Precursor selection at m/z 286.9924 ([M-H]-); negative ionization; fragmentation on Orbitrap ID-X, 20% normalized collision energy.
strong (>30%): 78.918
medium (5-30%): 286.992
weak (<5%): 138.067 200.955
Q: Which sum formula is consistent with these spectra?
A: C11H13BrO4
Q: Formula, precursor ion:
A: C11H12BrO4-
Q: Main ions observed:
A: 200.955 C7H6BrO2-, 78.918 Br-
Q: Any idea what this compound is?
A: 3-bromo-5-methoxy-4-propoxybenzoic acid
Q: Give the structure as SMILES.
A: CCCOc1c(Br)cc(C(=O)O)cc1OC
